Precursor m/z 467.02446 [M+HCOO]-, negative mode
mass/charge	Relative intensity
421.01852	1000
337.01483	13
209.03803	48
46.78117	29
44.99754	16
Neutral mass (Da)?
422.0259
Composition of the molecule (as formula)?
C19H16Cl2N2O3S
Which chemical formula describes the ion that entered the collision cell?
C20H17Cl2N2O5S-
What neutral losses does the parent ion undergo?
CH2O2 (formic acid from the adduct) to 421.01852
RDB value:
12
Structure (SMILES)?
O=C(NCCCNC(=O)c1cccs1)c1ccc(-c2ccc(Cl)c(Cl)c2)o1
Instrument:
Orbitrap ID-X
Energy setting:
NCE 15
